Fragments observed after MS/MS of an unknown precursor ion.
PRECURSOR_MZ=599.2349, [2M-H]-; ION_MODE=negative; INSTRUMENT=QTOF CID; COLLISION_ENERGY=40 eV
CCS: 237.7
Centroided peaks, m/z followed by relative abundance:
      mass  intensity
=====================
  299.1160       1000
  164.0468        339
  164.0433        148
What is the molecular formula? C15H16N4O3
Elucidated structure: c1(NC(=O)C2CC(=O)N(c3ccc(OC)cc3)C2)cn[nH]c1
